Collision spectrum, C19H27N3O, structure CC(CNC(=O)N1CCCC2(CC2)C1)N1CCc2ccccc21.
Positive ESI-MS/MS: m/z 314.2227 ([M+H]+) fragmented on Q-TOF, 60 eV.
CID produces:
67.054 40
77.038 10
84.081 15
91.055 16
93.070 22
95.086 59
101.071 9
110.097 11
112.112 28
118.065 90
119.073 100
138.091 8
145.089 12
160.112 8
195.149 9
